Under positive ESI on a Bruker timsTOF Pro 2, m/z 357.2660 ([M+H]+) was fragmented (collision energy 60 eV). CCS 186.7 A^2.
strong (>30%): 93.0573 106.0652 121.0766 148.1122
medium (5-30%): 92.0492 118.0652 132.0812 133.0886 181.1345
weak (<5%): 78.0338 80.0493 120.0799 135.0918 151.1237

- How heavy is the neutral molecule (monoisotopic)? 356.2576
- Which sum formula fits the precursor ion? C21H33N4O+
- Give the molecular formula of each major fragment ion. 148.1122 C10H14N+; 121.0766 C7H9N2+; 93.0573 C6H7N+
- Deduce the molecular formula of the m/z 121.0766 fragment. C7H9N2+
- What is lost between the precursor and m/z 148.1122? C11H19N3O
- Which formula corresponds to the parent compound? C21H32N4O
- Calc. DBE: 8
- What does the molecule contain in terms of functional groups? secondary amine; pyridine; pyrazole
- Give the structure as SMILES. Cc1nn(C)c(C)c1C1OCCC1CNC(CC(C)C)c1ccccn1
